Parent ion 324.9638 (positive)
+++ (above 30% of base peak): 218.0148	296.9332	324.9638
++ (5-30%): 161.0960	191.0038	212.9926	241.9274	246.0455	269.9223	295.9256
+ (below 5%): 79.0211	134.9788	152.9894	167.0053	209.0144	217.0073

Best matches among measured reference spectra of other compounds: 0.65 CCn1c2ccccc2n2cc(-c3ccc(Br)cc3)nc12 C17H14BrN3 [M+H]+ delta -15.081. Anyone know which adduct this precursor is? [M+H]+. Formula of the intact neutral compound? C12H9BrN2O2S. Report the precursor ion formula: C12H10BrN2O2S+. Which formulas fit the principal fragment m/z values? 296.9332 C10H6BrN2O2S+, 295.9256 C10H5BrN2O2S+, 246.0455 C12H10N2O2S+, 218.0148 C10H6N2O2S+, 217.0073 C10H5N2O2S+. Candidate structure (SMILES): CCOc1c(Br)ccc2c1sc1nc[nH]c(=O)c12. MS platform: Orbitrap ID-X. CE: merged NCE 20/45.
